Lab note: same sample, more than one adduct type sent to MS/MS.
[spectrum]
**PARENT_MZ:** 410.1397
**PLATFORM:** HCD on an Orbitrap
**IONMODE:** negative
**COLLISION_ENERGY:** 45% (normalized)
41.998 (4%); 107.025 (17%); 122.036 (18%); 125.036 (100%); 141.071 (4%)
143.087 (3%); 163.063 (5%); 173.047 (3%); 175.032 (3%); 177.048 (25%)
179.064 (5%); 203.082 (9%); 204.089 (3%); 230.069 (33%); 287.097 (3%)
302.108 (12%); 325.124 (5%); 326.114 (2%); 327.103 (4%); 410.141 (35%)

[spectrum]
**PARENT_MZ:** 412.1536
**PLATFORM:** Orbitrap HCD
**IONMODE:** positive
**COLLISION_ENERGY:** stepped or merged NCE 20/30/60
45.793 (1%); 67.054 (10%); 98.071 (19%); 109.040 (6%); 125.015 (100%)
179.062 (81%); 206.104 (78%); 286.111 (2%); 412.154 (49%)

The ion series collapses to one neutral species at 411.1470 from 410.1397 as [M-H]-, 411.1463 from 412.1536 as [M+H]+.
1. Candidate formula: C21H22ClN5O2
2. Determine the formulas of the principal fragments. from the [M-H]- precursor, 302.108 C16H17ClN3O-, 230.069 C10H8N5O2-, 177.048 C11H10Cl-, 122.036 C5H4N3O-, 107.025 C5H3N2O-
3. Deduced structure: Cc1cc(NC(=O)C2(c3ccc(Cl)cc3)CCCC2)n(-c2nc(=O)cc(C)[nH]2)n1
